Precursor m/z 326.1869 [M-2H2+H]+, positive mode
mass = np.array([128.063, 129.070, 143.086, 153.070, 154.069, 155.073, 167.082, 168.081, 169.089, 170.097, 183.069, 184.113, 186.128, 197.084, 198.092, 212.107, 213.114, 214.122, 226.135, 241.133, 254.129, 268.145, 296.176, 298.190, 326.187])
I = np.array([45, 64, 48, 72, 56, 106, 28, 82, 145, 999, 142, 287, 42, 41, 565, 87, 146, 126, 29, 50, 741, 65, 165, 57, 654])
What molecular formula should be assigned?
C19H27N3O2
What's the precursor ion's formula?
C19H24N3O2+
Substructures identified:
tertiary amine; benzene ring; pyrrolidine
What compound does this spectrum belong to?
5-[(4,4-dimethyl-2-phenylpyrrolidin-1-yl)methyl]-3-[(propan-2-yloxy)methyl]-1,2,4-oxadiazole
Best-matching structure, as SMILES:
c1(C2CC(C)(C)CN2Cc2nc(COC(C)C)no2)ccccc1
Which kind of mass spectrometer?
Bruker timsTOF Pro 2
Energy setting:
stepped 20/40/60 eV
CCS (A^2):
187.3
